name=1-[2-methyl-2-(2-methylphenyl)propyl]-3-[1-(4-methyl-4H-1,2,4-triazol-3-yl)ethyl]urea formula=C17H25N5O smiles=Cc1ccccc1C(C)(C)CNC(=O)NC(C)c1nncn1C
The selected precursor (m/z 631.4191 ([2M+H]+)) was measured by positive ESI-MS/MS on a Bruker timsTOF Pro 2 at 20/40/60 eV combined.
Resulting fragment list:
over 30%	127.0988 / 153.0778 / 316.2134
5 to 30%	84.0559 / 110.0718 / 164.1438
CCS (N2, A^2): 243.5
